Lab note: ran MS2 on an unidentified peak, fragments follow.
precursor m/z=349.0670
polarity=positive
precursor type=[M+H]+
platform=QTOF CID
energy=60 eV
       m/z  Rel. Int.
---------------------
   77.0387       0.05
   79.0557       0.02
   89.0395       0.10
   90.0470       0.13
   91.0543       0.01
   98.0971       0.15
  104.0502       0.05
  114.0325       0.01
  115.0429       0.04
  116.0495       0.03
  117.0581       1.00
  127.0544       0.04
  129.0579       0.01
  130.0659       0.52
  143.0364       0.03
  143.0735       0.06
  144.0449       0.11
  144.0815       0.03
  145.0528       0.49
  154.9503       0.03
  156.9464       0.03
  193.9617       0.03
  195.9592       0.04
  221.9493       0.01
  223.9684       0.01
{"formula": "C15H17BrN4O", "groups": "amide, benzene ring, aryl bromide", "name": "1-[1-(2-bromophenyl)-1H-1,2,3-triazole-4-carbonyl]azepane", "smiles": "O=C(c1cn(-c2ccccc2Br)nn1)N1CCCCCC1"}
